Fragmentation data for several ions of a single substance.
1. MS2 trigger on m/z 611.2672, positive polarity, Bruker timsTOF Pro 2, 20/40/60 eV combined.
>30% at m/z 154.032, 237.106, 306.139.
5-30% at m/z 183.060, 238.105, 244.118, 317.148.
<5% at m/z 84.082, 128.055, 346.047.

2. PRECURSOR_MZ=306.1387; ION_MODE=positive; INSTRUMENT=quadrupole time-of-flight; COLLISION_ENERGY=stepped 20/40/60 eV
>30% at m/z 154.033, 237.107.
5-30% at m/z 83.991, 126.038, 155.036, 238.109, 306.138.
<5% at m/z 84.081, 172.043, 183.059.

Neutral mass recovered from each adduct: 305.1300 from 611.2672 as [2M+H]+, 305.1314 from 306.1387 as [M+H]+.
What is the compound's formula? C14H19N5OS. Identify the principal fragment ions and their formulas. from the [M+H]+ precursor, 237.107 C12H17N2OS+; 183.059 C8H11N2OS+; 154.033 C7H8NOS+; 126.038 C6H8NS+; 83.991 C3H2NS+. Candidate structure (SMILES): CC(C)c1nc(C(=O)N2CCCC(n3cncn3)C2)cs1.
